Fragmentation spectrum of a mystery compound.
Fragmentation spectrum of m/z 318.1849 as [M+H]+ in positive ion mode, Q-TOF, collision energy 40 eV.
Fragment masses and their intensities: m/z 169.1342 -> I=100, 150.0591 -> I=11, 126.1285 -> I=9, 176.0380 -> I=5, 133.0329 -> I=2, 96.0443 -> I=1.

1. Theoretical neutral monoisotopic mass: 317.1773
2. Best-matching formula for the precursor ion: C14H28N3O3S+
3. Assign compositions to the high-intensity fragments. 176.0380 C6H10NO3S+, 169.1342 C9H17N2O+, 150.0591 C5H12NO2S+, 126.1285 C8H16N+
4. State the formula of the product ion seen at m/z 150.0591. C5H12NO2S+
5. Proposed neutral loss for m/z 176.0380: C8H18N2
6. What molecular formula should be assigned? C14H27N3O3S
7. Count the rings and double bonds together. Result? 3
8. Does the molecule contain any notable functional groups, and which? tertiary amine, urea, piperidine, pyrrolidine
9. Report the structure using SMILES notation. CN1CCC(CCNC(=O)N2CCC(S(C)(=O)=O)C2)CC1
